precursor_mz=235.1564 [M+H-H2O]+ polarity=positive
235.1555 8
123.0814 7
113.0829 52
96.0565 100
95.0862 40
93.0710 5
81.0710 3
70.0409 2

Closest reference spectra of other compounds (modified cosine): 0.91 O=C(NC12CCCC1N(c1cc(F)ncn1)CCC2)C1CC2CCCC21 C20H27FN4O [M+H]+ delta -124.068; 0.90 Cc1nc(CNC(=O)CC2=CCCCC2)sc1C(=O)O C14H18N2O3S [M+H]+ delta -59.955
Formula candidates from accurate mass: C12H20N4O2 (+4.2 ppm), C9H24N4O2S (-9.2 ppm), C11H24O6 (+9.5 ppm); 7 CHNOPSFCl formulas within 10 ppm
Which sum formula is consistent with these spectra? C12H20N4O2
Canonical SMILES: C1CCCC(O)(CC(=O)NC(C)c2nc[nH]n2)C1
Which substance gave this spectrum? 2-(1-hydroxycyclohexyl)-N-[1-(1H-1,2,4-triazol-3-yl)ethyl]acetamide
Instrument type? Bruker timsTOF Pro 2
Energy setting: 20/40/60 eV combined
